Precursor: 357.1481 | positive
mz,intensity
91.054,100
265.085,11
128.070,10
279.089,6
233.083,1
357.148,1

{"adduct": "[M+H]+", "neutral_mass": "356.1406", "formula": "C16H24N2O5S", "fragments": "265.085 C9H17N2O5S+, 128.070 C6H10NO2+, 91.054 C7H7+", "smiles": "COCCN(Cc1ccccc1)S(=O)(=O)N1CCC(C(=O)O)CC1", "instrument": "Orbitrap ID-X", "collision_energy": "NCE 20"}
